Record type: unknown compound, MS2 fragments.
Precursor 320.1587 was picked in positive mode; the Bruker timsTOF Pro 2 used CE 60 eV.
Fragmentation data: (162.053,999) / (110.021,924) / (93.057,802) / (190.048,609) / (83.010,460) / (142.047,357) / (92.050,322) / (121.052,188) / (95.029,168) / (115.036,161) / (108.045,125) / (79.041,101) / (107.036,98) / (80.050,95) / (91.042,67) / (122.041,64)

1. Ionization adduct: [M+H]+
2. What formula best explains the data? C14H20F3N3O2
3. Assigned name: 2-[methyl({[6-(2,2,2-trifluoroethoxy)pyridin-3-yl]methyl})amino]-N-(propan-2-yl)acetamide
4. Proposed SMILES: CC(C)NC(=O)CN(C)Cc1ccc(OCC(F)(F)F)nc1
